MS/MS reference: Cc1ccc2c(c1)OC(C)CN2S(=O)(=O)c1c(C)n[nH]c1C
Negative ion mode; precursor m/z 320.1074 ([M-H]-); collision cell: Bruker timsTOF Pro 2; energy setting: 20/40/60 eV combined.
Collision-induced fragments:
{(94.0538;40) C5H6N2- | (110.0487;9) | (158.0160;100) | (320.1080;70) C15H18N3O3S-}
Ion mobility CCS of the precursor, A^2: 170.2
